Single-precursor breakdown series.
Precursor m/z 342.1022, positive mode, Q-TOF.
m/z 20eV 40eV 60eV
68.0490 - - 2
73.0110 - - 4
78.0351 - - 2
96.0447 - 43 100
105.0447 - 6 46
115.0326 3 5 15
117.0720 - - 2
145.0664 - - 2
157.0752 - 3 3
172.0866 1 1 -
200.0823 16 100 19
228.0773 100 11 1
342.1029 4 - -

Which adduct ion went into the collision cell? [M+H]+. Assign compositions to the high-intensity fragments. 228.0773 C12H10N3O2+, 200.0823 C11H10N3O+, 115.0326 C4H7N2S+, 105.0447 C6H5N2+. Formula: C16H15N5O2S. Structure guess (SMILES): Cc1cnc(NC(=O)Cc2c(C)nc(-c3ccccn3)[nH]c2=O)s1.
